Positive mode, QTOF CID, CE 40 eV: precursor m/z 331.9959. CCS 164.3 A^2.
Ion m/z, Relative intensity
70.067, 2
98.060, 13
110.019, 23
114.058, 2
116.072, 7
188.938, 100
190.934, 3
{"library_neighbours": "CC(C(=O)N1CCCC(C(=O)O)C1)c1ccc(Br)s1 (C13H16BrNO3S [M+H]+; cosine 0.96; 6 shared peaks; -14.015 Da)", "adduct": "[M+H]+", "neutral_mass": "330.9878", "formula": "C12H14BrNO3S", "fragments": "188.938 C6H6BrS+; 116.072 C5H10NO2+; 110.019 C6H6S+; 98.060 C5H8NO+", "diagnostic_ions": "70.067 = pyrrolinium (proline/pyrrolidine immonium)", "groups": "carboxylic acid; amide; pyrrolidine; thiophene; aryl bromide", "smiles": "CC(C(=O)N1CCC(C(=O)O)C1)c1ccc(Br)s1", "name": "1-[2-(5-bromothiophen-2-yl)propanoyl]pyrrolidine-3-carboxylic acid"}
